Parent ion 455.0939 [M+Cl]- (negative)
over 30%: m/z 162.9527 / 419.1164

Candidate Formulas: C24H21ClN2O3 (+1.0 ppm), C13H24Cl2F2N6O3 (-2.4 ppm), C20H25ClF3O2P (+2.9 ppm), C12H15F3N10O4 (+3.6 ppm); 107 CHNOPSFCl formulas within 5 ppm
Formula: C24H21ClN2O3
Smiles: c1(OCC(=O)Nc2ccc3c(c2)N(C(=O)c2ccccc2)CCC3)ccc(Cl)cc1
Instrument: Orbitrap ID-X
Collision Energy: NCE 20%
